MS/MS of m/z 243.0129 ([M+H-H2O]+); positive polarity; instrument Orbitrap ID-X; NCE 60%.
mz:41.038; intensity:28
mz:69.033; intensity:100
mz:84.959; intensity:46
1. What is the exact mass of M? 260.0160
2. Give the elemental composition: C9H13BrN2O2
3. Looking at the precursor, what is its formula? C9H12BrN2O+
4. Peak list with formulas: 69.033 C4H5O+; 41.038 C3H5+
5. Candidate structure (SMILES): n1(C(C)CC(=O)O)nc(C)c(Br)c1C
